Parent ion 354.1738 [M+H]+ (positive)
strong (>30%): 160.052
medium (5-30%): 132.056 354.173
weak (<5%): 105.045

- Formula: C19H20FN5O
- Any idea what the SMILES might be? Cc1ccn2ncc(C(=O)N3CCC(Nc4ccccc4F)CC3)c2n1
- Which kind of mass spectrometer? Bruker timsTOF Pro 2
- CE: stepped 20/40/60 eV
